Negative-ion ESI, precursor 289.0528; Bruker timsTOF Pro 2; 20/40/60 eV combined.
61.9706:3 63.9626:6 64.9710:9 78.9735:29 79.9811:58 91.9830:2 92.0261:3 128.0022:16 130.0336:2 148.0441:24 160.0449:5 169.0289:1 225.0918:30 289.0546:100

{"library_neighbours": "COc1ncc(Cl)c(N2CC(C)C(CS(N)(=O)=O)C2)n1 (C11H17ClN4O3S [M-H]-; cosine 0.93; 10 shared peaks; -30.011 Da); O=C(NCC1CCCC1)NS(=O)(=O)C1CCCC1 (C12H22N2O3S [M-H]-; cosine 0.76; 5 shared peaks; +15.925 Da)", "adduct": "[M-H]-", "neutral_mass": "290.0604", "formula": "C10H15ClN4O2S", "fragments": "148.0441 C5H10NO2S-; 128.0022 C4H3ClN3-; 79.9811 H2NO2S-; 78.9735 HNO2S-; 64.9710 HO2S-", "name": "rac-[(3R,4R)-1-(5-chloropyrimidin-4-yl)-4-methylpyrrolidin-3-yl]methanesulfonamide", "smiles": "CC1CN(c2ncncc2Cl)CC1CS(N)(=O)=O"}
